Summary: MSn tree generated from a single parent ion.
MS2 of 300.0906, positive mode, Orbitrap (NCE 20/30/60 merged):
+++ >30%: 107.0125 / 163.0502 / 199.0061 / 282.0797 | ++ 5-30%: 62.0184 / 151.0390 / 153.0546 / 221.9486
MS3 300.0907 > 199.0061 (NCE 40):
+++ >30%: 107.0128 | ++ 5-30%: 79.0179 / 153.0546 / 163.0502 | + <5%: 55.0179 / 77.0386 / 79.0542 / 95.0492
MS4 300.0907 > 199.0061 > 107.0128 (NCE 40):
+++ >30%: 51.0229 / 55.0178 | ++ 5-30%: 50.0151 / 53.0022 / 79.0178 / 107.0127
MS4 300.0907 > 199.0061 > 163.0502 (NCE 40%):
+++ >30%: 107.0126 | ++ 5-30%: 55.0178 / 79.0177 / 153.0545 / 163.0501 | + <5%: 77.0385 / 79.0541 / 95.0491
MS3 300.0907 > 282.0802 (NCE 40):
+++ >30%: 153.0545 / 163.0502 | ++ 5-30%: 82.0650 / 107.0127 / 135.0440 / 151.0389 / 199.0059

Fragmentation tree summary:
C13H18NO5S+ -(C5H11NO)-> C8H7O4S+ -(C2H4O2S)-> C6H3O2+
C13H18NO5S+ -(H2O)-> C13H16NO4S+
1. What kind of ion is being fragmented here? [M+H]+
2. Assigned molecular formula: C13H17NO5S
3. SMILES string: CC1(O)CCN(S(=O)(=O)c2ccc3c(c2)OCCO3)C1
